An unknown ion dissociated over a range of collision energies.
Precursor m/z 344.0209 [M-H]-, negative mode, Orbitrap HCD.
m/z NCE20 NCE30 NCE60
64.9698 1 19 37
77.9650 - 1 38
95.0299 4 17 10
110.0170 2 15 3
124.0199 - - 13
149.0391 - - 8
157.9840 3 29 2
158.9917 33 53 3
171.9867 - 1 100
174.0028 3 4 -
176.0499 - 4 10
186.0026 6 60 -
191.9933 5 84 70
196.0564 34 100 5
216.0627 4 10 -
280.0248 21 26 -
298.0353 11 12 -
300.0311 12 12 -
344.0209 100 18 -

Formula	C14H10F3NO4S
Smiles	O=C(O)c1ccc(F)c(CNS(=O)(=O)c2ccc(F)cc2F)c1
